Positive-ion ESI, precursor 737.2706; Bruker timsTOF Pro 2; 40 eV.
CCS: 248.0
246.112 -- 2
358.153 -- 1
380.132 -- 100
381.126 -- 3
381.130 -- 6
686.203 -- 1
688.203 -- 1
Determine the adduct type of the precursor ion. [2M+Na]+. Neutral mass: 357.1401. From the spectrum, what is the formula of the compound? C18H17F2N5O. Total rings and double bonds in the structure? 12.
